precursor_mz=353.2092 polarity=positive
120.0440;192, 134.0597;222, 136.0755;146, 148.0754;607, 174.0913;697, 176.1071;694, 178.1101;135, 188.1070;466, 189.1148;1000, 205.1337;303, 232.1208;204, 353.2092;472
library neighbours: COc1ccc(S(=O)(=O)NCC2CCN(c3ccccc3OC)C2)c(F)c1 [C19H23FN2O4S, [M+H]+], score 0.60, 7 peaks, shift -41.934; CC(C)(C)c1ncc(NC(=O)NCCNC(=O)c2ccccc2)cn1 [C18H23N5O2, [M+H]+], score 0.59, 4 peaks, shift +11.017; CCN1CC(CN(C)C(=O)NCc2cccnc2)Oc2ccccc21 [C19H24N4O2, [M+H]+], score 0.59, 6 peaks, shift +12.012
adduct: [M]+
candidate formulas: C21H27N3O2 (-1.6 ppm), C14H24FN9O (+2.7 ppm), C14H32FN5S2 (+4.1 ppm), C16H30F3N3S (-4.3 ppm); 15 CHNOPSFCl formulas within 5 ppm
formula: C21H27N3O2
precursor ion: C21H27N3O2+
fragments: 189.1148 C12H15NO+; 176.1071 C11H14NO+; 174.0913 C11H12NO+
rdbe: 10
smiles: COc1ccccc1N1CCC(CNC(=O)c2cc3c([nH]2)CCCC3)C1
instrument: Orbitrap ID-X
collision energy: NCE 20/30/60 merged
